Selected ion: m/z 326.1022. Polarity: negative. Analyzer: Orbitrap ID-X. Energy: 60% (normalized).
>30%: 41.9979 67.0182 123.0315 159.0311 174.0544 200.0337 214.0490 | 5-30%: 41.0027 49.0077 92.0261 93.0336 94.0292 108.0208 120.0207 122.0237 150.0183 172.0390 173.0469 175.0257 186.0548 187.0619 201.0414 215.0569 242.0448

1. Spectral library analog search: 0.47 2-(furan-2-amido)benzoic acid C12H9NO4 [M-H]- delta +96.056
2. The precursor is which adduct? [M-H]-
3. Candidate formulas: C13H17F4NO4 (+0.3 ppm), C9H16F3N7OS (+1.7 ppm), C18H17NO5 (-3.7 ppm), C16H16F3NO3 (+3.8 ppm), C13H21Cl2F2N3 (+4.3 ppm); 28 CHNOPSFCl formulas within 5 ppm
4. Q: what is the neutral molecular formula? C18H17NO5
5. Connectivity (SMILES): COc1ccc(C(=O)NCC(O)(c2ccoc2)c2ccco2)cc1
